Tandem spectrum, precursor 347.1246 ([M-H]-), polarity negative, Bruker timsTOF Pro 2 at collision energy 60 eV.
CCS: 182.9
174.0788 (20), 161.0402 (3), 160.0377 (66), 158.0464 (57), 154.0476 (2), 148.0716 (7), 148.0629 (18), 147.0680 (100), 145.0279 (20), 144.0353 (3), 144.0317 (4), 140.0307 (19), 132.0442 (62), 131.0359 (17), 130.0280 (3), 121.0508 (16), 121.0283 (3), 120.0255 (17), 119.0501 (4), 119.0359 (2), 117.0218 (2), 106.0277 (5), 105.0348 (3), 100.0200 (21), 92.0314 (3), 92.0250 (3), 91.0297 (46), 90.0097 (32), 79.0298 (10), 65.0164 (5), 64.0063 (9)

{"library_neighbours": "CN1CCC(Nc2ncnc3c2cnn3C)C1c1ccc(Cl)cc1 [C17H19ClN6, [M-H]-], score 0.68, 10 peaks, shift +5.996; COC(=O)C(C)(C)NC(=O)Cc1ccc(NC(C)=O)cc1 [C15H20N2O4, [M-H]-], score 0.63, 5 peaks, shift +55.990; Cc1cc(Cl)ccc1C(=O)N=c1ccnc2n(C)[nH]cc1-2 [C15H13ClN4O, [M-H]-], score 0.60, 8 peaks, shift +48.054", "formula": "C16H15F3N6", "fragments": "160.0377 C7H5F3N-; 147.0680 C7H7N4-; 132.0442 C6H4N4-", "rdbe": "11", "groups": "aniline nitrogen; benzene ring; pyrazole; pyrimidine; trifluoromethyl", "smiles": "Cn1ncc2c(NC3CN(c4ccc(C(F)(F)F)cc4)C3)ncnc21"}
